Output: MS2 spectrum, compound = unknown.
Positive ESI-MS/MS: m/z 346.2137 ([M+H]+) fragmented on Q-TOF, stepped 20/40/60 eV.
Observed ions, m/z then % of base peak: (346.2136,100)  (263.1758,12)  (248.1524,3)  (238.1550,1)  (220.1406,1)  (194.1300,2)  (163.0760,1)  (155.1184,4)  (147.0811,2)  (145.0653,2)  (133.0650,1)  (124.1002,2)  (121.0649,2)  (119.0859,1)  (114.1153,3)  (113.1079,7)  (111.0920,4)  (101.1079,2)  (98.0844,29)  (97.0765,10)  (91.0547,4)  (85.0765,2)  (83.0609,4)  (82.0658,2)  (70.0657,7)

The [M+H]+ assignment implies a neutral mass of 346.2137 - 1.0073 = 345.2064 Da.
26 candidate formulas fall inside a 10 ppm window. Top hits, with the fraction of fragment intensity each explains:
C12H27N9OS +1.4 ppm, 95%
C19H27N3O3 +3.4 ppm, 99%
C13H28N7O2P +6.4 ppm, 97%
C14H25F2N7O -7.1 ppm, 95%
C12H24FN9O2 +7.9 ppm, 98%
C19H27N3O3 accounts for the largest share of fragment intensity and is selected (+3.4 ppm, RDBE 8).
My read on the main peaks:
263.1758 C15H23N2O2+, loss of C4H5NO
113.1079 C6H13N2+, loss of C13H15NO3
98.0844 C5H10N2+, loss of C14H18NO3
97.0765 C5H9N2+, loss of C14H19NO3
70.0657 C4H8N+, loss of C15H20N2O3
The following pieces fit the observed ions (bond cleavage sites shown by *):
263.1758 *CN1CCN(CC(O)COc2ccc(C)cc2)CC1
113.1079 *CN1CCN(C*)CC1
We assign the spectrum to 1-{4-[(5-methyl-1,2-oxazol-3-yl)methyl]piperazin-1-yl}-3-(4-methylphenoxy)propan-2-ol, formula C19H27N3O3, SMILES c1cc(OCC(O)CN2CCN(Cc3cc(C)on3)CC2)ccc1C.
